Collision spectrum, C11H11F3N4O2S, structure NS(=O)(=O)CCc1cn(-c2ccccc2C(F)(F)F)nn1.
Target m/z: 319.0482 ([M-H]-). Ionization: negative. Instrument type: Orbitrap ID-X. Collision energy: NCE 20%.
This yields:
{"msms": [[61.970, 2, "NOS-"], [79.981, 27, "H2NO2S-"], [103.968, 4], [160.037, 3], [167.061, 3], [185.032, 4], [187.067, 3], [213.064, 19], [271.035, 2, "C11H9F2N2O2S-"], [291.041, 100]]}
